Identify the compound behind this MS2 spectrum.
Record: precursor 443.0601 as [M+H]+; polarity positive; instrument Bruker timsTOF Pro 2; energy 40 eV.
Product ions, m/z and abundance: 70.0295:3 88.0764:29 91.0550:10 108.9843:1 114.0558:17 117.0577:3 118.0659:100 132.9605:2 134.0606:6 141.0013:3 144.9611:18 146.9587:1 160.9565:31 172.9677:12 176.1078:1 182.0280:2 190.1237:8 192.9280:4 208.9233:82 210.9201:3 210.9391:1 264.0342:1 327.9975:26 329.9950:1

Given [M+H]+, one obtains M = 443.0601 - 1.0073 = 442.0528 Da.
Accurate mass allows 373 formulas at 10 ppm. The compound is C19H20Cl2N2O4S (+1.7 ppm, 10 rings plus double bonds).
The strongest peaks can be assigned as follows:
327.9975 C14H12Cl2NO2S+, loss of C5H9NO2
208.9233 C6H3Cl2O2S+, loss of C13H18N2O2
144.9611 C6H3Cl2+, loss of C13H18N2O4S
118.0659 C8H8N+, loss of C11H13Cl2NO4S
114.0558 C5H8NO2+, loss of C14H13Cl2NO2S
91.0550 C7H7+, loss of C12H14Cl2N2O4S; benzyl/tropylium
88.0764 C4H10NO+, loss of C15H11Cl2NO3S
Which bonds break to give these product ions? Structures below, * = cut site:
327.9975 *C(Cc1ccccc1)NS(=O)(=O)c1c(Cl)cccc1Cl
208.9233 *S(=O)(=O)c1c(Cl)cccc1Cl
144.9611 *c1c(Cl)cccc1Cl
118.0659 *NC(*)Cc1ccccc1
Annotation: N1(C(=O)C(Cc2ccccc2)NS(=O)(=O)c2c(Cl)cccc2Cl)CCOCC1, C19H20Cl2N2O4S
